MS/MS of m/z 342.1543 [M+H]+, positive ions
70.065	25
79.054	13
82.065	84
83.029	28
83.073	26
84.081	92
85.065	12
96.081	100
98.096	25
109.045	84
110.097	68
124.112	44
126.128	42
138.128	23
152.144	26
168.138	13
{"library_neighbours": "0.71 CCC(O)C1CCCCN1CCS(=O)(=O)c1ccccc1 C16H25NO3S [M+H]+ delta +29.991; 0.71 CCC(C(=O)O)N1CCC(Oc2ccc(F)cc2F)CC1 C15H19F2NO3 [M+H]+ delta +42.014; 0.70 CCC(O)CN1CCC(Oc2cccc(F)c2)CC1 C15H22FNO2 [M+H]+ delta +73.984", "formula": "C17H24FNO3S", "rdbe": "6", "groups": "sulfonamide, benzene ring, piperidine, aryl fluoride", "smiles": "c1(C)cccc(S(=O)(=O)N2CCC(C3CCCOC3)CC2)c1F", "instrument": "Bruker timsTOF Pro 2", "collision_energy": "60 eV", "ccs": "177.2"}
